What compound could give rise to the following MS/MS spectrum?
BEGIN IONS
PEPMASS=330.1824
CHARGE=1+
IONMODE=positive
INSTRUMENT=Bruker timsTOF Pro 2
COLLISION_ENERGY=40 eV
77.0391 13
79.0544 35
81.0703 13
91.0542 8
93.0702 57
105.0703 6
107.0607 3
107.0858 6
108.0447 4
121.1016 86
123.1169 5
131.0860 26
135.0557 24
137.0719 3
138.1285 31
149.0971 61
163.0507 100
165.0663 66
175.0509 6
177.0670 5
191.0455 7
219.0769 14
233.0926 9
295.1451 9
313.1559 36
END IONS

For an [M+H]+ ion, the uncharged species has mass 330.1824 - 1.0073 = 329.1751 Da.
34 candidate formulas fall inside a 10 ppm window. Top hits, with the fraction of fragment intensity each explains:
C15H24FN3O4 +0.1 ppm, 61%
C18H23N3O3 +3.6 ppm, 88%
C13H24ClN7O +6.2 ppm, 62%
C12H24N7O2P +6.7 ppm, 87%
C11H20FN9O2 +8.3 ppm, 76%
Since C18H23N3O3 explains more fragment intensity than any rival, it was chosen (+3.6 ppm, RDBE 9).
MS2 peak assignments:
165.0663 C8H9N2O2+, loss of C10H15NO
163.0507 C8H7N2O2+, loss of C10H17NO
149.0971 C10H13O+, loss of C8H11N3O2
121.1016 C9H13+, loss of C9H11N3O3
93.0702 C7H9+, loss of C11H15N3O3
For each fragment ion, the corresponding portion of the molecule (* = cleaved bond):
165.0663 *Nc1ccc2c(c1)OCC(=O)N2
163.0507 *Nc1ccc2c(c1)OCC(=O)N2
149.0971 *C(=O)C1CC2CCCC(C1)C2*
121.1016 *C1CC2CCCC(C1)C2*
Correct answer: C1(=O)COc2cc(NC(=O)C3CC4CCCC(C3)C4N)ccc2N1 with formula C18H23N3O3
